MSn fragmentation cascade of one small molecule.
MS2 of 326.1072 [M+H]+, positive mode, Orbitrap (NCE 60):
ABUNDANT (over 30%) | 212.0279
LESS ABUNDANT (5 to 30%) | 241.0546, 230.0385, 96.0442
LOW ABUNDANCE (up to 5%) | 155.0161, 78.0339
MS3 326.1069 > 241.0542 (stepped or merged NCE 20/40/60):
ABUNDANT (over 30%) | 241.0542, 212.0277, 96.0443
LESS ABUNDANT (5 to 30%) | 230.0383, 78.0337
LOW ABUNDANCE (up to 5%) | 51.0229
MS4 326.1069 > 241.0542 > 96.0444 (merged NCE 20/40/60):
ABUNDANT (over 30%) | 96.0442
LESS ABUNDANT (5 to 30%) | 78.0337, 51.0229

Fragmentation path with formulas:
C16H16N5OS+ -(C4H7NO)-> C12H9N4S+
Deduce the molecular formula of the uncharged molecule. C16H15N5OS. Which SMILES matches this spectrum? O=C(CNc1nc(-c2ccccn2)nc2sccc12)NC1CC1.
